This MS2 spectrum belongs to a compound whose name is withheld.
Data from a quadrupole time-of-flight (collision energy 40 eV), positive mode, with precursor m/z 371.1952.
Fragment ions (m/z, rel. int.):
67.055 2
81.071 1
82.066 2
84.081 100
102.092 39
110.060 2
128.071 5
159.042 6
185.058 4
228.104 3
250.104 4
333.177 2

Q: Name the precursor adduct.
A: [M+H]+
Q: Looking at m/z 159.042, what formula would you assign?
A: C8H6F3+
Q: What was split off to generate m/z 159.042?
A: C11H20N2O2
Q: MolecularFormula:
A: C19H25F3N2O2
Q: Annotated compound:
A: 3-hydroxy-N-({1-[3-(trifluoromethyl)phenyl]cyclopentyl}methyl)piperidine-1-carboxamide
Q: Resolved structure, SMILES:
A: O=C(NCC1(c2cccc(C(F)(F)F)c2)CCCC1)N1CCCC(O)C1
